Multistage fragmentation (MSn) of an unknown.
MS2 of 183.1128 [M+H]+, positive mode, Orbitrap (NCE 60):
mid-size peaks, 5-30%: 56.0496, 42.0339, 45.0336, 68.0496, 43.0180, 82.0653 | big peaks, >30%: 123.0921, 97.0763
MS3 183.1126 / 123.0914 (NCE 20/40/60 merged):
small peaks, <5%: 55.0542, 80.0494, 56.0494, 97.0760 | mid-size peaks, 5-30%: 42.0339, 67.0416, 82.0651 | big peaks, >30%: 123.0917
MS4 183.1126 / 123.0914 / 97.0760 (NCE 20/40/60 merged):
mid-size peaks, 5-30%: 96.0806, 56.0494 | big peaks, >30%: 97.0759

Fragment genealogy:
C9H15N2O2+, minus C2H4O2 gives C7H11N2+, minus C2H2 gives C5H9N2+
formula: C9H14N2O2
name: 3-(3,5-dimethyl-1H-pyrazol-4-yl)butanoic acid
smiles: Cc1n[nH]c(C)c1C(C)CC(=O)O
